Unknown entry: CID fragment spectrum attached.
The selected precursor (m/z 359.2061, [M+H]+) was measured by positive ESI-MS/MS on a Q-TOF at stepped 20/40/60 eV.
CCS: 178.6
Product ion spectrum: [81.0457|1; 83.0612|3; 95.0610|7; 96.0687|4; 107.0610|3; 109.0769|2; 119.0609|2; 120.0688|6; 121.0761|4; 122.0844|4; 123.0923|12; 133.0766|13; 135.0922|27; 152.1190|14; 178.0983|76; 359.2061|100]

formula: C17H25F3N4O
smiles: FC(F)(F)C1CCCCC1CNC(=O)N1CCC(c2nccn2C)C1
